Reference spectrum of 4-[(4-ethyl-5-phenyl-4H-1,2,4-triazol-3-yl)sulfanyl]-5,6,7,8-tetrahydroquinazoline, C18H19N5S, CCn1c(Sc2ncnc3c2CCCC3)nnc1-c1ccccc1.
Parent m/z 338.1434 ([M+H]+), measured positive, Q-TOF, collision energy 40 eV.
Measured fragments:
large, >30% at m/z 171.0675	178.0443	206.0756	251.1301	310.1129	338.1441.
medium, 5-30% at m/z 77.0390	79.0547	104.0500	106.0658	119.0611	133.0769	140.0535	144.0564	146.0721	148.0878	165.0489	174.1032	179.0616	207.0721.
Ion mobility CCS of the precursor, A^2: 182.1
